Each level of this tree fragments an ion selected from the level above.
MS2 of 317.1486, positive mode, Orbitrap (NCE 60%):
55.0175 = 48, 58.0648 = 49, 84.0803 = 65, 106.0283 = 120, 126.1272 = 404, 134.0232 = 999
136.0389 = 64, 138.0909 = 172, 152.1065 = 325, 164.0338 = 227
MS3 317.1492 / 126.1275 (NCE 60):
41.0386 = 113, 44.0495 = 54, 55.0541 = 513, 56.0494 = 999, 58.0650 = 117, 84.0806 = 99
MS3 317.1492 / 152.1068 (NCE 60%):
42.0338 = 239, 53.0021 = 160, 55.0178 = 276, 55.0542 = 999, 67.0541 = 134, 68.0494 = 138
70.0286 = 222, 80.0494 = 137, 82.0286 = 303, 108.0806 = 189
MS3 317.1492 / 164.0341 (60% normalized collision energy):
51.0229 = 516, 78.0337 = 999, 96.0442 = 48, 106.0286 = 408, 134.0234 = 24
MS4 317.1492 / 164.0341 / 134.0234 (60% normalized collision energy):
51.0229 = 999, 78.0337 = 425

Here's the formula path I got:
C17H21N2O4+, minus C9H5NO4 gives C8H16N+
C17H21N2O4+, minus C8H7NO3 gives C9H14NO+
C17H21N2O4+, minus C9H15NO gives C8H6NO3+, minus CH2O gives C7H4NO2+
Precursor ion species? [M+H]+. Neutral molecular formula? C17H20N2O4. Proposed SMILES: CC1CCN(C2CC(=O)N(c3ccc4c(c3)OCO4)C2=O)CC1.
